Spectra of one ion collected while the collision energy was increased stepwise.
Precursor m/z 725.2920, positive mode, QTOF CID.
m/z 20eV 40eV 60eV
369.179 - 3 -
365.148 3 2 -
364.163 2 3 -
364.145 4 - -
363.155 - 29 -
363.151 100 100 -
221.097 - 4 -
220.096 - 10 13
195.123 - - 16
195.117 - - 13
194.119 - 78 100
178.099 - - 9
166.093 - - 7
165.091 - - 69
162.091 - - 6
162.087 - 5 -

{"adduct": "[2M+H]+", "fragments": "363.151 C19H21F2N2O3+; 165.091 C10H13O2+", "formula": "C19H20F2N2O3", "smiles": "COc1cc2c(cc1OC)CN(C(=O)NCc1cc(F)cc(F)c1)CC2"}
